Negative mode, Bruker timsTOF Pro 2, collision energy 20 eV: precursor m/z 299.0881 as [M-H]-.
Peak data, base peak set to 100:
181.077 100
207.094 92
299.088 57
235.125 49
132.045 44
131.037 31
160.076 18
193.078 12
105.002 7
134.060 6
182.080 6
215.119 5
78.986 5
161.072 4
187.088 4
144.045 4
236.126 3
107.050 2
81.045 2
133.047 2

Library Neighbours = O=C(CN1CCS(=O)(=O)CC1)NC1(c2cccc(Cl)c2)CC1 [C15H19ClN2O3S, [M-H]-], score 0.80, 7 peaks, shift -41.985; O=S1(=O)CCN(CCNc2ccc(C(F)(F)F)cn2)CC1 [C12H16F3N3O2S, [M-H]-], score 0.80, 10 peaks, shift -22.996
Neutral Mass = 300.0944
Candidate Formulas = C18H14F2O2 (-2.7 ppm), C13H17FN2O3S (+3.3 ppm), C11H17ClN6S (+9.9 ppm); 49 CHNOPSFCl formulas within 10 ppm
Formula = C13H17FN2O3S
Rdbe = 6
Smiles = O=C(CN1CCS(=O)(=O)CC1)NCc1ccccc1F
Name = 2-(1,1-dioxo-1lambda6-thiomorpholin-4-yl)-N-[(2-fluorophenyl)methyl]acetamide
